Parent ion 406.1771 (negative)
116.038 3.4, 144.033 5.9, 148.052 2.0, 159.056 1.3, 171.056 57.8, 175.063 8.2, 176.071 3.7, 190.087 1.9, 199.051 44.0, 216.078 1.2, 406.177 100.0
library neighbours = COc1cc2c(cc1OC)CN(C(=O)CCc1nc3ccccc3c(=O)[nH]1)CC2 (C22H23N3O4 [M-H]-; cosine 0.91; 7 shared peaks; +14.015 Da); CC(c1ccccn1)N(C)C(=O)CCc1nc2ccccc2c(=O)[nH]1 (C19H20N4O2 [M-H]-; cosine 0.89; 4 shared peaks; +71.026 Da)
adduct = [M-H]-
formula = C23H25N3O4
rdbe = 13
smiles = COc1ccc(C2CCCN2C(=O)CCc2nc(=O)c3ccccc3[nH]2)cc1OC
name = 2-{3-[2-(3,4-dimethoxyphenyl)pyrrolidin-1-yl]-3-oxopropyl}-3,4-dihydroquinazolin-4-one
instrument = Bruker timsTOF Pro 2
collision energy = 20/40/60 eV combined
ccs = 198.2
